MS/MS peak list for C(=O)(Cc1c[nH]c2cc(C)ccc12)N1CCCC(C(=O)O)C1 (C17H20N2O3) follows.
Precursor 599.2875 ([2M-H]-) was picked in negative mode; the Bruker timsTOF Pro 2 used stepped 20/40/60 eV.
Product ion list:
128.0713 53
170.0611 5
255.1503 5
299.1409 100
Ion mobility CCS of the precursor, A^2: 234.6
